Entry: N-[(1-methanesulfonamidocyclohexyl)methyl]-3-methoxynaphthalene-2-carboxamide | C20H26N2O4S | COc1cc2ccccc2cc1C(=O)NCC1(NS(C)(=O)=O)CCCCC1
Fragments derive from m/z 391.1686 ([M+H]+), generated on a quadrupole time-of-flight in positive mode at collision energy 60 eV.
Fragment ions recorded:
**HIGH, 30-100%** 127.0550 / 185.0604
**MID, 5-30%** 95.0864 / 129.0708 / 142.0422 / 155.0519 / 170.0370
**LOW, 0-5%** 67.0546
CCS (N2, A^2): 192.6
